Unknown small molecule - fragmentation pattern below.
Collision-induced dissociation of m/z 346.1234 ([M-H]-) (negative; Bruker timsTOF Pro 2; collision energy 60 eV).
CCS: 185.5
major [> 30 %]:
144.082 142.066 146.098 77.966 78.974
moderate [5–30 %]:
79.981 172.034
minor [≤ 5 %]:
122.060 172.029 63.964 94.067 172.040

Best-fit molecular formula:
C17H21N3O3S
SMILES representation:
O=S(N)(=O)c1c(C)[nH]c(C(=O)N2CCCc3ccc(C)cc32)c1C
Give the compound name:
2,4-dimethyl-5-(7-methyl-1,2,3,4-tetrahydroquinoline-1-carbonyl)-1H-pyrrole-3-sulfonamide
